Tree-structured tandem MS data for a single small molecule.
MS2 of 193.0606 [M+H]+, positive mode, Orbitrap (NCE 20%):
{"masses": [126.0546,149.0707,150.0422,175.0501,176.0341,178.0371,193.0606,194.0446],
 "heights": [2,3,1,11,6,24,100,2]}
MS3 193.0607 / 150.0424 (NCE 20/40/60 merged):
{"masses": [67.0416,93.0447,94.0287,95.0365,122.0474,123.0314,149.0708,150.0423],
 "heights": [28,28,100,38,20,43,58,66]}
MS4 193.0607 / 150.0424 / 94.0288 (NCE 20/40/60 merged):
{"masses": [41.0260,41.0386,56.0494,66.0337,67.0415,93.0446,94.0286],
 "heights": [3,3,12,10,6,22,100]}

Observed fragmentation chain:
C9H9N2O3+, minus C2H3O gives C7H6N2O2+
formula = C9H8N2O3
smiles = COc1cccc2c(C(=O)O)cnn12
